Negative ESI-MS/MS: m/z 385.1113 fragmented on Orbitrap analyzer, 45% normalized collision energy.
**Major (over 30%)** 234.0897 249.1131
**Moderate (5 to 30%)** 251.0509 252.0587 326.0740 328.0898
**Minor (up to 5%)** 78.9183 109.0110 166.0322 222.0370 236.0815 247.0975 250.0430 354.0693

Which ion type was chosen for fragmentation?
[M-H]-
What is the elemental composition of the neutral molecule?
C22H18N4OS
State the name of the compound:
Axitinib
Tentative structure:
CNC(=O)c1ccccc1Sc1ccc2c(C=Cc3ccccn3)n[nH]c2c1
